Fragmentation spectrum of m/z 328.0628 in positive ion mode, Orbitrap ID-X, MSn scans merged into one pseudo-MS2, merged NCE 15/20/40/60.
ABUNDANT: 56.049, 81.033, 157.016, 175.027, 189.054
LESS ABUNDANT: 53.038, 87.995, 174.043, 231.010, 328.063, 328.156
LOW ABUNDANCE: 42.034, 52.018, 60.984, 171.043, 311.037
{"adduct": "[M+H]+", "candidate_formulas": "C12H14ClN5O2S (-0.5 ppm), C10H8ClF2N9 (-1.2 ppm), C10H16ClFN3O4P (+1.3 ppm), C11H12F3NO7 (-3.2 ppm), C15H7F2N5O2 (-3.8 ppm); 42 CHNOPSFCl formulas within 5 ppm", "formula": "C12H14ClN5O2S", "groups": "amide; furan; pyrazole; aryl chloride", "smiles": "Cc1c(Cl)c(C(=O)NNC(=S)NCc2ccco2)nn1C"}
